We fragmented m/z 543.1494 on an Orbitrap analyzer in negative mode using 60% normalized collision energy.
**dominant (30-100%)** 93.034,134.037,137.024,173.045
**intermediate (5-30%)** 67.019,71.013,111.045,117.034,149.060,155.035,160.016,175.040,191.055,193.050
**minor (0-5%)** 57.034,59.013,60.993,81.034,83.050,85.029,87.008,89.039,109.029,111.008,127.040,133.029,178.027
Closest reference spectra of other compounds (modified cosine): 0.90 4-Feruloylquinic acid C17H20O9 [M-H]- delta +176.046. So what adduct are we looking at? [M-H]-. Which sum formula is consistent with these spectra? C27H28O12. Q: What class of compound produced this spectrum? Alcohols and polyols. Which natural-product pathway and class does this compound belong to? Shikimates and Phenylpropanoids > Phenylpropanoids (C6-C3) > Cinnamic acids and derivatives. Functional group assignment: carboxylic acid, ester, phenol, alcohol, methoxy, benzene ring. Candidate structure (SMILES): COc1cc(C=CC(=O)OC2CC(O)(C(=O)O)CC(O)C2OC(=O)C=Cc2ccc(O)c(OC)c2)ccc1O. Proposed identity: 4,5-Diferuloylquinic acid.
